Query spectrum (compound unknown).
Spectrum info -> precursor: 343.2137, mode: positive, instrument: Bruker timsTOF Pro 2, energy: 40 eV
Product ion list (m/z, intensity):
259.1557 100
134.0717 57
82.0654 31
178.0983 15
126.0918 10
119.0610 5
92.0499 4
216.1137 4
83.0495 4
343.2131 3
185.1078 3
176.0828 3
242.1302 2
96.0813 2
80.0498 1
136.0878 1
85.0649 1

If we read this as [M+H]+, the neutral should be 343.2137 - 1.0073 = 342.2064 Da.
Of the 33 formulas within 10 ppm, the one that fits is C19H26N4O2 (+2.5 ppm, RDBE 9).
Fragment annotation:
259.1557 C14H19N4O+, loss of C5H8O
216.1137 C12H14N3O+, loss of C7H13NO
178.0983 C9H12N3O+, loss of C10H15NO
134.0717 C7H8N3+, loss of C12H19NO2
126.0918 C7H12NO+, loss of C12H15N3O
119.0610 C7H7N2+, loss of C12H20N2O2
92.0499 C6H6N+, loss of C13H21N3O2
83.0495 C5H7O+, loss of C14H20N4O
82.0654 C5H8N+, loss of C14H19N3O2
Each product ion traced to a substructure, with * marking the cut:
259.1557 *N1CCC(Cc2nc(-c3cccc(C)n3)no2)CC1
92.0499 *c1cccc(C)n1
83.0495 *C(=O)CC(C)C
82.0654 *C1CCN(*)CC1
Annotation: Cc1cccc(-c2noc(CC3CCN(C(=O)CC(C)C)CC3)n2)n1, C19H26N4O2
